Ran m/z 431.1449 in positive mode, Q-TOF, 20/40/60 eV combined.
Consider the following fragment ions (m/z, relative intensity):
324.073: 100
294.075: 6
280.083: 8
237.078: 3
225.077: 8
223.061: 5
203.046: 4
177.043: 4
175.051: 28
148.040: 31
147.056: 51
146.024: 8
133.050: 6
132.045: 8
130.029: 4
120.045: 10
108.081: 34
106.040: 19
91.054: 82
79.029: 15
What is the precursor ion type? [M+H]+. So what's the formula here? C22H18N6O4. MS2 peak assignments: 324.073 C15H10N5O4+; 147.056 C8H7N2O+; 91.054 C7H7+. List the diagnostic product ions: 91.054 = benzyl/tropylium. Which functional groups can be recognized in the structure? amide; benzene ring; pyrimidine. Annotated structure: c1ccnc(-c2noc(=O)n2CC(=O)Nc2ccccc2C(=O)NCc2ccccc2)n1. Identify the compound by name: N-benzyl-2-{2-[5-oxo-3-(pyrimidin-2-yl)-4,5-dihydro-1,2,4-oxadiazol-4-yl]acetamido}benzamide.
